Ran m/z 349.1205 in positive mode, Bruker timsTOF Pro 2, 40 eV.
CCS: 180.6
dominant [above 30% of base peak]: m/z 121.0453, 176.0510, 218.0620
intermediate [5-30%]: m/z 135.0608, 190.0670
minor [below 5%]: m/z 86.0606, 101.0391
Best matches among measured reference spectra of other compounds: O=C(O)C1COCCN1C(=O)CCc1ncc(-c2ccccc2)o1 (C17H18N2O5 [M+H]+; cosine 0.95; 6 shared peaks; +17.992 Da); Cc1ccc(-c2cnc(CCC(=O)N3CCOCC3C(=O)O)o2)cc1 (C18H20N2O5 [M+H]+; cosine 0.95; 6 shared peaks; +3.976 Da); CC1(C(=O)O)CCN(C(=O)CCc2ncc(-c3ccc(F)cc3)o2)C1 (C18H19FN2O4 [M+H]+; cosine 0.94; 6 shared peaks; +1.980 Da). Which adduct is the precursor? [M+H]+. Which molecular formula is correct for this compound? C17H17FN2O5. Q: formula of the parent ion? C17H18FN2O5+. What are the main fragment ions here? 218.0620 C12H9FNO2+; 190.0670 C11H9FNO+; 176.0510 C10H7FNO+. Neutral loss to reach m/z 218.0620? C5H9NO3. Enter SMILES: C1CN(C(=O)CCc2ncc(-c3ccc(F)cc3)o2)C(C(=O)O)CO1.
